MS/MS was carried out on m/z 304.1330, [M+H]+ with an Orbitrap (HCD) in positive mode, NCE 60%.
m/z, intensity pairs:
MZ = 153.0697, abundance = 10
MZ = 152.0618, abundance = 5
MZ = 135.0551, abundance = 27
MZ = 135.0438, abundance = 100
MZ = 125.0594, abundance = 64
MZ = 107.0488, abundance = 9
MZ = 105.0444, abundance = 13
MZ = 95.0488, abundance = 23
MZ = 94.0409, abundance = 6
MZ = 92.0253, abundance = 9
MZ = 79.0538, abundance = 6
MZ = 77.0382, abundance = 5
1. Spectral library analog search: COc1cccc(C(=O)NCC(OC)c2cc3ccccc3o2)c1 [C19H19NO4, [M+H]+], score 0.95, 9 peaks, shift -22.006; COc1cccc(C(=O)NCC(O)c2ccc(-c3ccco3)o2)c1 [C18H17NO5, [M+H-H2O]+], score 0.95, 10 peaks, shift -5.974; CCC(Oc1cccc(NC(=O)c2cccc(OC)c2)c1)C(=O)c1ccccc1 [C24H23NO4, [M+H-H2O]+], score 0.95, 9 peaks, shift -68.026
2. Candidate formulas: C20H17NO2 (-0.7 ppm), C12H21N3O4S (+1.5 ppm), C12H19ClFN5O (-1.6 ppm), C10H23F2N3OS2 (+2.2 ppm), C9H22FN3O5S (-2.3 ppm); 20 CHNOPSFCl formulas within 5 ppm
3. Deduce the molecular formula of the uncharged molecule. C20H17NO2
4. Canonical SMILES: COc1cccc(C(=O)Nc2cccc(-c3ccccc3)c2)c1
